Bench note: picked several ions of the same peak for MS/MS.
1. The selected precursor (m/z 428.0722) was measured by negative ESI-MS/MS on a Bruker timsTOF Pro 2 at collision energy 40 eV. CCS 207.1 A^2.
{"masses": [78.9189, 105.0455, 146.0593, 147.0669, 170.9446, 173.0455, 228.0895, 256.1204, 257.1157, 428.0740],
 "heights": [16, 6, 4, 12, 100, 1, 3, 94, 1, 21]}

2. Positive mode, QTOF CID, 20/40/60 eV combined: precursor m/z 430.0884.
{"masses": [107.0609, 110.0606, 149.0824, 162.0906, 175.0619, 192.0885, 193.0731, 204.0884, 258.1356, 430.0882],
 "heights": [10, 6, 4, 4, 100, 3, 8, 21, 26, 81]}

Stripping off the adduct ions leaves 429.0795 from 428.0722 as [M-H]-, 429.0811 from 430.0884 as [M+H]+.
Give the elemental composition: C19H20BrN5O2
Label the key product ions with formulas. from the [M-H]- precursor, 256.1204 C13H14N5O-, 170.9446 C6H4BrO-, 147.0669 C7H7N4-, 78.9189 Br-
Structure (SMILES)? Cc1cc(C)n2nc(C(=O)N3CCC(Oc4cccc(Br)c4)CC3)nc2n1
